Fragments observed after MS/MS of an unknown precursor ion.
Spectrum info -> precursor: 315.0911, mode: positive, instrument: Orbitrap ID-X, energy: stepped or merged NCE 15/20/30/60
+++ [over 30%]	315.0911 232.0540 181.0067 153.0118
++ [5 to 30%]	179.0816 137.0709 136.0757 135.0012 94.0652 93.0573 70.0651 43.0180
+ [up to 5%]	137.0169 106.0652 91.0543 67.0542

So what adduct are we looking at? [M+H]+
Exact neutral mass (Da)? 314.0837
Fragment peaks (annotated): 232.0540 C11H10N3OS+; 179.0816 C9H11N2O2+; 135.0012 C6H3N2S+; 93.0573 C6H7N+; 70.0651 C4H8N+
Which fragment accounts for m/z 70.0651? C4H8N+
Neutral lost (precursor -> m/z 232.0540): C4H5NO
Which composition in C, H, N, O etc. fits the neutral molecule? C15H14N4O2S
Detected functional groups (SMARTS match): amide, pyridine, pyrrolidine, thiazole
What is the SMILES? Cc1cc(C2CCCN2C(=O)c2nc3cccnc3s2)no1
